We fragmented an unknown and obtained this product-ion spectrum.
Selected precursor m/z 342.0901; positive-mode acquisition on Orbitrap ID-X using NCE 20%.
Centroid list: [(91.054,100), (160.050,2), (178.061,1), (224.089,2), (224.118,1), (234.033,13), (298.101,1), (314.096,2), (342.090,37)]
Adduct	[M+H]+
Formula	C17H15N3O3S
Groups	ester, thioether, benzene ring, pyridine
Smiles	n12ccc(C)cc1nc(SCC(=O)OCc1ccccc1)nc2=O
